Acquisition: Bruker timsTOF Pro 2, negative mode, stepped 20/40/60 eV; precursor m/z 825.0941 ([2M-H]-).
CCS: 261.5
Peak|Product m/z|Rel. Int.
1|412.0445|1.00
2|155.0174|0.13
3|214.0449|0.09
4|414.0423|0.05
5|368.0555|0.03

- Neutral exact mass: 413.0504
- From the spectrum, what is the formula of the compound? C19H15N3O4S2
- Identify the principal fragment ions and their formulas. 214.0449 C11H8N3S-, 155.0174 C7H7O2S-
- Groups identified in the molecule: carboxylic acid; aniline nitrogen; sulfonamide; benzene ring; imidazole; thiazole
- Inferred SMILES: c1cc(NS(=O)(=O)c2cc(C(=O)O)ccc2C)ccc1-c1cn2ccsc2n1
